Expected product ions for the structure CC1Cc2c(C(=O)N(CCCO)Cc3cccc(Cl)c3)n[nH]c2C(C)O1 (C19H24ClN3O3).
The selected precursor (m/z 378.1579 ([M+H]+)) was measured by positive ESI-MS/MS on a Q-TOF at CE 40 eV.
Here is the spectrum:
(125.0159,100) = C7H6Cl+
(135.0559,14) = C7H7N2O+
(149.0718,3) = C8H9N2O+
(177.0666,4) = C9H9N2O2+
(178.0982,3) = C9H12N3O+
(179.0824,52) = C9H11N2O2+
(200.0846,3) = C10H15ClNO+
(236.1399,5) = C12H18N3O2+
(259.0638,5) = C14H12ClN2O+
(277.1107,4)
Collision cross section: 193.9
